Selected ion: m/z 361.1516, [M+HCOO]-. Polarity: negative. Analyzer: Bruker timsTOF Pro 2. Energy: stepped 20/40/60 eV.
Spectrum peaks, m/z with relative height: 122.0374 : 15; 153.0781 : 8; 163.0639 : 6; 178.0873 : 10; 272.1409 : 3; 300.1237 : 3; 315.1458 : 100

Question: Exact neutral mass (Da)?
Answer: 316.1535
Question: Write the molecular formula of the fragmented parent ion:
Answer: C17H21N4O5-
Question: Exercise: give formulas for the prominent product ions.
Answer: 315.1458 C16H19N4O3-; 178.0873 C10H12NO2-; 163.0639 C7H7N4O-; 153.0781 C6H9N4O-; 122.0374 C5H4N3O-
Question: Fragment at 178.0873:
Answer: C10H12NO2-
Question: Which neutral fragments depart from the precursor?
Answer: CH2O2 (formic acid from the adduct) to 315.1458
Question: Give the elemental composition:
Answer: C16H20N4O3
Question: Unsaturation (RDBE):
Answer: 9
Question: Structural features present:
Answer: methoxy; urea; benzene ring; pyrazole
Question: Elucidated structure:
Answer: c12cccc(OC)c1OCC(NC(=O)Nc1cnn(CC)c1)C2
